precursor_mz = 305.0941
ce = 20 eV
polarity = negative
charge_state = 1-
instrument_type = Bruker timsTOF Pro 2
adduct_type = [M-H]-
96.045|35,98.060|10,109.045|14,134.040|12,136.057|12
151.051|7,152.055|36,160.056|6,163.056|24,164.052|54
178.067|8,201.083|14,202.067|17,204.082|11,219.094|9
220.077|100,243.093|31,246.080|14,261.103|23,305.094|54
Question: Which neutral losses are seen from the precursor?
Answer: CO2 (carbon dioxide) to 261.103
Question: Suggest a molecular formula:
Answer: C15H15FN2O4
Question: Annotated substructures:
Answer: carboxylic acid; amide; benzene ring; aryl fluoride
Question: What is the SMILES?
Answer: Cc1nc(C)c(C(=O)N(CC(=O)O)Cc2ccc(F)cc2)o1
